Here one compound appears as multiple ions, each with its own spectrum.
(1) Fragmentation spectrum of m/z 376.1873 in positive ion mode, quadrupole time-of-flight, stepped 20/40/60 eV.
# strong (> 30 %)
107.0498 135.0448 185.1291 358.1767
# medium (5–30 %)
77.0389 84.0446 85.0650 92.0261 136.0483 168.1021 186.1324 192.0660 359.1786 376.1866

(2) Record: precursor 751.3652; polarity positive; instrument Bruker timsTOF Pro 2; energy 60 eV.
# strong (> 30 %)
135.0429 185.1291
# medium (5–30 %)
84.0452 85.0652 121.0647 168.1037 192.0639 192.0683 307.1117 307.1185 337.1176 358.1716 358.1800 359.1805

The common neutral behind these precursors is 375.1800 from 376.1873 as [M+H]+; 375.1790 from 751.3652 as [2M+H]+.
1. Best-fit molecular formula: C19H25N3O5
2. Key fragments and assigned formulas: from the [M+H]+ precursor, 358.1767 C19H24N3O4+; 185.1291 C9H17N2O2+; 135.0448 C8H7O2+; 107.0498 C7H7O+; 77.0389 C6H5+
3. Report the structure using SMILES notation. C(NC(=O)c1cccc(OC)c1)C(=O)NC1CCC(=O)NC1C1CCCO1
